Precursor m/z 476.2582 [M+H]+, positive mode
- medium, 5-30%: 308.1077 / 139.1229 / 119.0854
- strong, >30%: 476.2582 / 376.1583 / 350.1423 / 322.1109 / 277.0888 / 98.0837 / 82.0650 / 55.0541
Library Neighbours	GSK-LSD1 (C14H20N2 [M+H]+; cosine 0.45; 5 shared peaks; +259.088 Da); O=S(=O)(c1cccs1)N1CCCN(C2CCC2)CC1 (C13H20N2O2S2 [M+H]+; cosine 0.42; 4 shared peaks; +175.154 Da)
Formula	C26H30FN7O
Precursor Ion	C26H31FN7O+
Smiles	C1CN(C)CCN1C1CCN(c2cnc3c(-c4ccnc5cc(F)c(OC)cc45)cnn3c2)CC1
Name	ALK2-IN-4
Instrument	Orbitrap ID-X
Collision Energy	merged NCE 20/45/60
